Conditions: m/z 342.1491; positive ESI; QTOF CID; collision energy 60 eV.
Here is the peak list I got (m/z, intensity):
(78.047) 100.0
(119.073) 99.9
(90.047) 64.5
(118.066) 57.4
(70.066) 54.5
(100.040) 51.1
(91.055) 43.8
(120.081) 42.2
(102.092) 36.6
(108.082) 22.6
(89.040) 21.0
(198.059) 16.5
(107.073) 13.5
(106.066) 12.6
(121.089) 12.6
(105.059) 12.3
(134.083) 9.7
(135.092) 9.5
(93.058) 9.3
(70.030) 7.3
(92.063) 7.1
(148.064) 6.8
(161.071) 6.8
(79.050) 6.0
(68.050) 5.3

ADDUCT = [M+H]+
PRECURSOR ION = C15H24N3O4S+
FORMULA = C15H23N3O4S
RDBE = 6
SMILES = COC1CCN(C(=O)NCc2cccc(N(C)S(C)(=O)=O)c2)C1
